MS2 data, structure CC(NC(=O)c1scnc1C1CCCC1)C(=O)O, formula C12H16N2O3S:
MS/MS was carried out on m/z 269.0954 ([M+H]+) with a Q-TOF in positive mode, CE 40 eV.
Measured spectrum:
>30% at m/z 154.0694 [C8H12NS+], 162.0379 [C9H8NS+], 180.0484 [C9H10NOS+], 223.0910 [C11H15N2OS+].
5-30% at m/z 98.0078 [C4H4NS+], 125.0429, 135.0271 [C8H7S+], 152.0535 [C8H10NS+].
Collision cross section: 162.2
